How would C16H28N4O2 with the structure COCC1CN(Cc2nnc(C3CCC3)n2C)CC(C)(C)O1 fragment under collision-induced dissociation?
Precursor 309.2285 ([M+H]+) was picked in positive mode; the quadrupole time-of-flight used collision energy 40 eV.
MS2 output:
strong (>30%): 172.134
medium (5-30%): 70.067 [C4H8N+] 85.090 [C5H11N+] 98.098 [C6H12N+] 114.092 [C6H12NO+] 140.109 [C8H14NO+] 144.139
weak (<5%): 71.075 [C4H9N+] 84.047 [C4H6NO+] 84.082 [C5H10N+] 88.077 [C4H10NO+] 94.067 [C6H8N+] 112.114 [C7H14N+] 116.073 [C5H10NO2+] 127.099 129.093 [C7H13O2+]
Collision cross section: 178.2
